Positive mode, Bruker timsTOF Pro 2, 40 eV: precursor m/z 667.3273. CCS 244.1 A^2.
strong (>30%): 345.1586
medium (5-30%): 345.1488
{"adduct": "[2M+Na]+", "formula": "C17H23FN2O3", "fragments": "345.1586 C17H23FN2NaO3+", "rdbe": "7"}
